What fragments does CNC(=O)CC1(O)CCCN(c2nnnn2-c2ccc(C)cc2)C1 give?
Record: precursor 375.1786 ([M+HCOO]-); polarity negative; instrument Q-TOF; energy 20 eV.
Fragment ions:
LOW ABUNDANCE [≤ 5 %] at m/z 210.103,375.178.
ABUNDANT [> 30 %] at m/z 131.061,256.121 [C13H14N5O-],329.173 [C16H21N6O2-].
CCS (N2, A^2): 183.4
